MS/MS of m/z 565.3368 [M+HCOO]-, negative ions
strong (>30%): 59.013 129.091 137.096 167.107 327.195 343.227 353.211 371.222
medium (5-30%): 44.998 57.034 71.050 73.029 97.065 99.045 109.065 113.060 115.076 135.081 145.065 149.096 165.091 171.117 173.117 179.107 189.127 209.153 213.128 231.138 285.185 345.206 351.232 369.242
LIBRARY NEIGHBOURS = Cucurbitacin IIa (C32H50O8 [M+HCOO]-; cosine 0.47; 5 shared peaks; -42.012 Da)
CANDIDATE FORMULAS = C27H40N10O (-0.1 ppm), C22H40F4N10 (+2.4 ppm), C30H48O7 (-2.7 ppm); 55 CHNOPSFCl formulas within 5 ppm
FORMULA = C30H48O7
PRECURSOR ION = C31H49O9-
FRAGMENTS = 371.222 C23H31O4-; 353.211 C23H29O3-; 343.227 C22H31O3-; 327.195 C21H27O3-; 167.107 C10H15O2-; 137.096 C9H13O-; 129.091 C7H13O2-; 59.013 C2H3O2-
SMILES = C1C(=O)C2(C)C3CC(O)C(O)C(C)(C)C3=CCC2C2(C)CC(O)C(C(C)(O)C(=O)CCC(C)(C)O)C12C
NAME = Cucurbitacin IIb
MAIN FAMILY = Cucurbitaceae
INSTRUMENT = Orbitrap ID-X
COLLISION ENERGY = NCE 60
